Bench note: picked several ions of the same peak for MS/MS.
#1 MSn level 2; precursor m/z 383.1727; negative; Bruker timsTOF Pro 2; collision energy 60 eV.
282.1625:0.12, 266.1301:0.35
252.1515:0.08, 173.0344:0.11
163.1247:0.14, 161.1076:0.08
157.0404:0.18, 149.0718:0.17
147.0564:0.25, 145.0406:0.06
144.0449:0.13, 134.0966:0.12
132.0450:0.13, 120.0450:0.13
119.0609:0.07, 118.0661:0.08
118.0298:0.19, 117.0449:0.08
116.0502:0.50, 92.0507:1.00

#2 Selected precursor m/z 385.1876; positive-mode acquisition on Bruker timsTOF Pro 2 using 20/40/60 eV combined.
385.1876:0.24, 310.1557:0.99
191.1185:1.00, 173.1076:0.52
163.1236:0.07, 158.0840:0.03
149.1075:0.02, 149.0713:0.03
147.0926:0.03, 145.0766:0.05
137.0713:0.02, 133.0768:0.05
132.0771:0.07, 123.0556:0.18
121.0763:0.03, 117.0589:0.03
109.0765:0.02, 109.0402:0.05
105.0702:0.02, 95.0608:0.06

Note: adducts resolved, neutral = 384.1800 from 383.1727 as [M-H]-, 384.1803 from 385.1876 as [M+H]+.
{"formula": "C20H24N4O4", "fragments": "from the [M+H]+ precursor, 310.1557 C18H20N3O2+; 191.1185 C11H15N2O+; 173.1076 C11H13N2+; 163.1236 C10H15N2+; 123.0556 C6H7N2O+", "smiles": "O=C(O)CNC(=O)c1ccc(NC(=O)c2cn(C)nc2C2CCCCC2)cc1"}
